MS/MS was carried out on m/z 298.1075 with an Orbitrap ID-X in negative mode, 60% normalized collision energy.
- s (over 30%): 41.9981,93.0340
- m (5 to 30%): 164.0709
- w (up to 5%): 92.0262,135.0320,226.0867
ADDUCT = [M-H]-
FORMULA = C17H17NO4
PRECURSOR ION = C17H16NO4-
GROUPS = carboxylic acid; amide; benzene ring
SMILES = CCOc1ccc(C(=O)NCc2cccc(C(=O)O)c2)cc1
